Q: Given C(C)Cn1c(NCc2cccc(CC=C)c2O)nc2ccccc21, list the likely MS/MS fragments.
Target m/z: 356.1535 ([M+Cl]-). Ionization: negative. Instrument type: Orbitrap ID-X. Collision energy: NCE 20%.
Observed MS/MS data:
| m/e | int % | assignment |
| :-: | :-: | :-: |
| 320.175 | 90 |  |
| 174.103 | 100 | C10H12N3- |
